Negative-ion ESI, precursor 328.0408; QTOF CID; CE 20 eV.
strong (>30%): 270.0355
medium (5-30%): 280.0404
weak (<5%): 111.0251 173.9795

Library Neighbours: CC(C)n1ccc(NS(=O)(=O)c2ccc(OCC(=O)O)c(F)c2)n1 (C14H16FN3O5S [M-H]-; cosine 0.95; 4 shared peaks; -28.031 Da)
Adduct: [M-H]-
Candidate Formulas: C12H12FN3O5S (-0.3 ppm), C11H18F2NO2PS2 (-1.2 ppm), C7H15F3NO8P (-2.0 ppm), C14H16ClNO4S (-2.4 ppm), C15H8FN3O5 (+10.0 ppm); 88 CHNOPSFCl formulas within 10 ppm
Formula: C12H12FN3O5S
Fragments: 270.0355 C10H9FN3O3S-; 111.0251 C6H4FO-
Smiles: Cn1ccc(NS(=O)(=O)c2ccc(OCC(=O)O)c(F)c2)n1
